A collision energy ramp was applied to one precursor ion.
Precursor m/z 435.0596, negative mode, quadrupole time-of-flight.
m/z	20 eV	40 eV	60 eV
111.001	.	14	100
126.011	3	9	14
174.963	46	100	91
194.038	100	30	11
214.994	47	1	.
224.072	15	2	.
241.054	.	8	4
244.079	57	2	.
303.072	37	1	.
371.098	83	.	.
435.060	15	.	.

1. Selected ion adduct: [M-H]-
2. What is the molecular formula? C20H18ClFN2O4S
3. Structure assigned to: 1-(4-chlorobenzenesulfonyl)-N-[1-(2-fluorophenyl)-5-oxopyrrolidin-3-yl]cyclopropane-1-carboxamide
4. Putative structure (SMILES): O=C1CC(NC(=O)C2(S(=O)(=O)c3ccc(Cl)cc3)CC2)CN1c1ccccc1F
